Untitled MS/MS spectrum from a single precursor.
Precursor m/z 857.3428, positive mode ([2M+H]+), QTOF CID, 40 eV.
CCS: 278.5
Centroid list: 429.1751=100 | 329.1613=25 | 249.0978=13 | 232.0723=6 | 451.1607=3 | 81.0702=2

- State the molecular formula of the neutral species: C19H23F3N4O4
- Compound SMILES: CCCn1c(=O)[nH]c(=O)c2cc(C(=O)NC3CCCC(OCC(F)(F)F)C3)cnc21
